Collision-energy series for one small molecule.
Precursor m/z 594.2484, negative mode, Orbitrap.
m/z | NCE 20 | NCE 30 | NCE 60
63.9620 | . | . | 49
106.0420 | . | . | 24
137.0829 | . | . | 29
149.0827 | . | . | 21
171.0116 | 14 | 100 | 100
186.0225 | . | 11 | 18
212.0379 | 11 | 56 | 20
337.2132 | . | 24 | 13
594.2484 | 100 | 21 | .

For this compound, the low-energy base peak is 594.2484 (C29H36N7O5S-) and the high-energy base peak is 171.0116 (C7H7O3S-).
PRECURSOR_TYPE:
[M-H]-
Major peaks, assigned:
212.0379 C9H10NO3S-; 186.0225 C7H8NO3S-; 171.0116 C7H7O3S-; 149.0827 C7H9N4-; 137.0829 C6H9N4-; 63.9620 O2S-
What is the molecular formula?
C29H37N7O5S
Translate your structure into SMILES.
COc1ccc(S(=O)(=O)NC(CNc2nc(C)nc(N3CCC(c4ccc5c(n4)NCCC5)CC3)c2C)C(=O)O)cc1
